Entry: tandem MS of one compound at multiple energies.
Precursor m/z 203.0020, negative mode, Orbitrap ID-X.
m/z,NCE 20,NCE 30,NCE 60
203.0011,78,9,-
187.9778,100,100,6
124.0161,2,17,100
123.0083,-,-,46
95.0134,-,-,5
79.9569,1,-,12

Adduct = [M-H]-
Fragments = 187.9778 C6H4O5S-; 79.9569 O3S-
Formula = C7H8O5S
Smiles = COc1cc(S(=O)(=O)O)ccc1O
Name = 4-hydroxy-3-methoxybenzenesulfonic acid
